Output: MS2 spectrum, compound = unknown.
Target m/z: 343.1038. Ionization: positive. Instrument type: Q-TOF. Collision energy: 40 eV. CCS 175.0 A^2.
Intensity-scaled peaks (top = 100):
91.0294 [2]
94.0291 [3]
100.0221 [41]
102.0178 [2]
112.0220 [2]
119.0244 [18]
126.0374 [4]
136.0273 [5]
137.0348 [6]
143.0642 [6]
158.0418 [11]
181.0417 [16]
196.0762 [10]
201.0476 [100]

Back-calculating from [M+H]+, 343.1038 - 1.0073 yields a neutral mass of 342.0965 Da.
92 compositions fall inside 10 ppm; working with C14H16F2N4O2S (+0.9 ppm; RDBE 8).
Proposed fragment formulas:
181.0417 C8H6FN2O2+, loss of C6H11FN2S
158.0418 C7H6F2NO+, loss of C7H11N3OS
143.0642 C6H11N2S+, loss of C8H6F2N2O2
137.0348 C6H5N2O2+, loss of C8H12F2N2S
136.0273 C6H4N2O2+, loss of C8H13F2N2S
126.0374 C6H8NS+, loss of C8H9F2N3O2
119.0244 C6H3N2O+, loss of C8H14F2N2OS
100.0221 C4H6NS+, loss of C10H11F2N3O2
94.0291 C5H4NO+, loss of C9H13F2N3OS
Best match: CN(CCc1nccs1)C(=O)Nc1cccc(OCC(F)F)n1 [C14H16F2N4O2S]
